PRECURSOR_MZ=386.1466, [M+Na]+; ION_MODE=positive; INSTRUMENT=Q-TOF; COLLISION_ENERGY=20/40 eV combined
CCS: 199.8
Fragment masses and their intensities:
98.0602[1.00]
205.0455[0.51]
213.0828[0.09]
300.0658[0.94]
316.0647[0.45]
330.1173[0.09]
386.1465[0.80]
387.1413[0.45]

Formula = C21H21N3O3
Fragments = 98.0602 C5H8NO+
Smiles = N(C(=O)c1cccc(NC(=O)Cc2c(C)noc2C)c1)c1cccc(C)c1
